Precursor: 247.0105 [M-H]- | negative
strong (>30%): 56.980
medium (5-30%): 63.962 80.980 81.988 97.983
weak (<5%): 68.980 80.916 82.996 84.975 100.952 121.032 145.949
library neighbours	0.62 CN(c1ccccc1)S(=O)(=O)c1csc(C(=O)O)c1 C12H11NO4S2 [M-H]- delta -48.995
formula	C9H12O4S2
rdbe	4
smiles	CC(C)(C)S(=O)(=O)c1ccc(C(=O)O)s1
instrument	Orbitrap ID-X
collision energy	60% (normalized)
